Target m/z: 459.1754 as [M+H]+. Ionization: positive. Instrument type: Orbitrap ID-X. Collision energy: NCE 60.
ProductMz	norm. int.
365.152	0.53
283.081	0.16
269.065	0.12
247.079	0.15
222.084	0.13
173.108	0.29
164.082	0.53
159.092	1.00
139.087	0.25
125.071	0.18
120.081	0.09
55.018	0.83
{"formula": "C22H21F3N6O2", "class": "Benzenoids > Benzene and substituted derivatives > Anilides", "smiles": "C=CC(=O)Nc1cc(C)ccc1Nc1nc(Nc2cc(OC)ncc2C)ncc1C(F)(F)F"}
